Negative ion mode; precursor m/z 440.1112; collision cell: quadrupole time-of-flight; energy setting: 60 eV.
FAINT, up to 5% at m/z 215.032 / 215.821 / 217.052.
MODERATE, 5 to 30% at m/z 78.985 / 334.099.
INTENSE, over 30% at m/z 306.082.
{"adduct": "[M-H]-", "neutral_mass": "441.1181", "candidate_formulas": "C22H23N3O3S2 (+0.9 ppm), C24H21F2NO3S (-5.8 ppm), C11H27Cl2FN7O4P (-8.7 ppm); 252 CHNOPSFCl formulas within 10 ppm", "formula": "C22H23N3O3S2", "fragments": "306.082 C18H14N2OS-, 78.985 CH3O2S-", "smiles": "O=C(Nc1ccc2nc(C3CC3)sc2c1)c1cccc(CN2CCS(=O)(=O)CC2)c1", "name": "N-(2-cyclopropyl-1,3-benzothiazol-6-yl)-3-[(1,1-dioxo-1lambda6-thiomorpholin-4-yl)methyl]benzamide"}
